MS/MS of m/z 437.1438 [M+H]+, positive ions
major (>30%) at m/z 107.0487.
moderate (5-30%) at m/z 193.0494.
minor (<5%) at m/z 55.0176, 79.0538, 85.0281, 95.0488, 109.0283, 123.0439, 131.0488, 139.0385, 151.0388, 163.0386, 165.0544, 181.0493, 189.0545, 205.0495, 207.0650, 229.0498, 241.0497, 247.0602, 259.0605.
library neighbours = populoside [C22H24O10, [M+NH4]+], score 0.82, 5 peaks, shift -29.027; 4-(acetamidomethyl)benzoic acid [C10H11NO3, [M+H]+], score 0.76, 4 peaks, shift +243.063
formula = C21H24O10
precursor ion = C21H25O10+
fragments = 193.0494 C10H9O4+, 181.0493 C9H9O4+, 163.0386 C9H7O3+, 107.0487 C7H7O+
diagnostic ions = 107.0487 = hydroxybenzyl
class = Phenylpropanoids and polyketides / Linear 1,3-diarylpropanoids
np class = Shikimates and Phenylpropanoids; Flavonoids; Chalcones
smiles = O=C(CCc1ccc(O)cc1)c1c(O)cc(O)c(C2OC(CO)C(O)C(O)C2O)c1O
name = Nothofagin
reported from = Aspalathus linearis
instrument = Orbitrap ID-X
collision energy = NCE 60%
